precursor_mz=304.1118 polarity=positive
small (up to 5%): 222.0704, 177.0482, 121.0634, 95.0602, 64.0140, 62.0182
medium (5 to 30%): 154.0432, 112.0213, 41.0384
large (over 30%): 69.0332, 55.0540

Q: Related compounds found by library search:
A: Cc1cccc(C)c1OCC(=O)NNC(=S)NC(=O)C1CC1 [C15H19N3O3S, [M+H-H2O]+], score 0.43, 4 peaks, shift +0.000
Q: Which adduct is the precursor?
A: [M+H]+
Q: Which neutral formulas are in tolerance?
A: C15H17N3O2S (+1.2 ppm), C12H18FN3O3S (-2.5 ppm), C12H21ClF3NS (+3.3 ppm); 22 CHNOPSFCl formulas within 5 ppm
Q: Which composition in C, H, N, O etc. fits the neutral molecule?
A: C15H17N3O2S
Q: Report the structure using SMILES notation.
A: Cc1sc(-c2nnc(C3CC3)o2)cc1NC(=O)C1CCC1
Q: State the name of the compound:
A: N-[5-(5-CYCLOPROPYL-1,3,4-OXADIAZOL-2-YL)-2-METHYLTHIOPHEN-3-YL]CYCLOBUTANECARBOXAMIDE
Q: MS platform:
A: Orbitrap ID-X
Q: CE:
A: 60% (normalized)
